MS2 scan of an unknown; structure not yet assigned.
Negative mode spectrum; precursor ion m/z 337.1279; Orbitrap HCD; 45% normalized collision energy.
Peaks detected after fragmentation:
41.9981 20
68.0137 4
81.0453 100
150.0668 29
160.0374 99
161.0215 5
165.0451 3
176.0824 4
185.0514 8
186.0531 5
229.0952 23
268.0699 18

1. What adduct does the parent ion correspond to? [M-H]-
2. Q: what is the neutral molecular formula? C16H17F3N4O
3. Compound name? 1-(2-methyl-1H-imidazole-4-carbonyl)-4-[3-(trifluoromethyl)phenyl]piperazine
4. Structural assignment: Cc1ncc(C(=O)N2CCN(c3cccc(C(F)(F)F)c3)CC2)[nH]1
